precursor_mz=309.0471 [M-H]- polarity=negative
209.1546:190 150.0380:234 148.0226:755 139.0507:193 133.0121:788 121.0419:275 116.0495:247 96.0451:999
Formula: C14H15ClN2O2S. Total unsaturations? 8. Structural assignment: Cc1noc(C)c1C(=O)NC1CCCc2sc(Cl)cc21. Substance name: N-(2-chloro-4,5,6,7-tetrahydro-1-benzothiophen-4-yl)-3,5-dimethyl-1,2-oxazole-4-carboxamide. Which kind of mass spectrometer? Bruker timsTOF Pro 2. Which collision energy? 40 eV. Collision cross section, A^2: 192.2.
